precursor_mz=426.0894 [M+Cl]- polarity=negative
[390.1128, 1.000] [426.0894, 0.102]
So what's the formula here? C18H21N3O5S
Top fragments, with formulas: 390.1128 C18H20N3O5S-
Functional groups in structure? amide, sulfonamide, benzene ring, piperidine
SMILES: c1c(S(=O)(=O)N2CCCCC2)cn(C)c1C(=O)Nc1ccc2c(c1)OCO2
Which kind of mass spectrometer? Orbitrap ID-X
Which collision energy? NCE 15%
